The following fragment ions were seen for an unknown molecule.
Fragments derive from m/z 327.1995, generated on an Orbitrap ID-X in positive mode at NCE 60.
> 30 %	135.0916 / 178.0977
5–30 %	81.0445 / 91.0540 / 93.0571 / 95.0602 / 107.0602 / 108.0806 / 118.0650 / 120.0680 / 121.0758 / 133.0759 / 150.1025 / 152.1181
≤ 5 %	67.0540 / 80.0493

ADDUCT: [M+H]+
FORMULA: C16H24F2N4O
GROUPS: urea, piperidine, imidazole
SMILES: O=C(NCC1CCCCC1(F)F)N1CCC(c2cnc[nH]2)CC1
